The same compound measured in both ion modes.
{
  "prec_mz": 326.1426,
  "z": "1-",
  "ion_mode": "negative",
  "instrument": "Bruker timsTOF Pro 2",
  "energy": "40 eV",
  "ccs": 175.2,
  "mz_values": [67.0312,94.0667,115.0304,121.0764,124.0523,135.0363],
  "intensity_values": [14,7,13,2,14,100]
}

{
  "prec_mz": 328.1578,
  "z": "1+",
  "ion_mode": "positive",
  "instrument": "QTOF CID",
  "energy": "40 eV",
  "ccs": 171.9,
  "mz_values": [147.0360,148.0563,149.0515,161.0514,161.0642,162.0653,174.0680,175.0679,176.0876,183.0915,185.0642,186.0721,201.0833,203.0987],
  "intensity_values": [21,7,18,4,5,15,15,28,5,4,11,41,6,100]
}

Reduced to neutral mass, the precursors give 327.1499 from 326.1426 as [M-H]-, 327.1505 from 328.1578 as [M+H]+.
Candidate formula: C17H18FN5O
Product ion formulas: from the [M+H]+ precursor, 203.0987 C12H12FN2+; 186.0721 C12H9FN+; 175.0679 C10H8FN2+; 149.0515 C8H6FN2+; 147.0360 C8H4FN2+
SMILES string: CNC(=O)c1ccn(C2CCCN(c3cccc(F)c3C#N)C2)n1
